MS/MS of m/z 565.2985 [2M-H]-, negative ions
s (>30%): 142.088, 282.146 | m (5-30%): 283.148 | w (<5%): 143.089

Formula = C13H21N3O4
Groups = carboxylic acid; amide; urea; piperidine
Smiles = OC(=O)CC1CCCN(C(=O)NC2CC(C(N)=O)C2)C1
Instrument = Bruker timsTOF Pro 2
Collision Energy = stepped 20/40/60 eV
Ccs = 230.0
